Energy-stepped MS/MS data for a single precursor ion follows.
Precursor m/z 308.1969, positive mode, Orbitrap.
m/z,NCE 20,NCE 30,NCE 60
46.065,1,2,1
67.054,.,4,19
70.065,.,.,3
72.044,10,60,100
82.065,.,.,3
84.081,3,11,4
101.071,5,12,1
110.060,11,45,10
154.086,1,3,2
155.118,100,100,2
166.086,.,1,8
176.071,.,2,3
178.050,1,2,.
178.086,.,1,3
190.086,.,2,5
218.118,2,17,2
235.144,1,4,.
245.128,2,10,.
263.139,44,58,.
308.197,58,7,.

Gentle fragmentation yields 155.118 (C8H15N2O+) as the main ion, while stronger fragmentation makes 72.044 (C3H6NO+) the main ion.
- State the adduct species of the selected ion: [M+H]+
- Can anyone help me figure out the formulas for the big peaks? 263.139 C14H19N2O3+, 245.128 C14H17N2O2+, 218.118 C13H16NO2+, 155.118 C8H15N2O+, 110.060 C6H8NO+, 101.071 C4H9N2O+, 84.081 C5H10N+, 72.044 C3H6NO+
- Formula: C16H25N3O3
- SMILES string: COc1cc(NC2CCCN(C(=O)N(C)C)C2)cc(OC)c1
